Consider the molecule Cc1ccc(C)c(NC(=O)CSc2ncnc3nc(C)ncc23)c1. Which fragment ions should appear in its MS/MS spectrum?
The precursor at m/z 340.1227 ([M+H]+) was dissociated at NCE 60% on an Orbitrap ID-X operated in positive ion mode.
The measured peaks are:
125.0168 (383), 134.0965 (999), 152.0278 (558), 179.0389 (848), 198.1028 (481), 225.1139 (640), 230.0750 (825), 271.1017 (435)
